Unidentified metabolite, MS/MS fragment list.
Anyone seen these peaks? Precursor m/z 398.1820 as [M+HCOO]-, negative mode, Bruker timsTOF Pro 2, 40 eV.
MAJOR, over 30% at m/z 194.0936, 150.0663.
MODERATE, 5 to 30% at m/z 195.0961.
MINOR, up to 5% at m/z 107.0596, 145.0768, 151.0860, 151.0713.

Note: [M+HCOO]- assumed; M = 398.1820 - 44.9982 = 353.1838 Da.
Elemental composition C19H23N5O2 (-3.9 ppm, RDBE 11), picked from 31 formulas within 10 ppm.
Formulas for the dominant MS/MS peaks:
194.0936 C9H12N3O2-, loss of C11H12N2O2
150.0663 C7H8N3O-, loss of C13H16N2O3
Substructure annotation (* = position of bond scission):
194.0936 *NC(=O)c1n[nH]c2c1CC(C)OC2C
The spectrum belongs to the C19H23N5O2 compound CC1Cc2c(C(=O)NCCc3nc4ccccc4n3C)n[nH]c2C(C)O1.
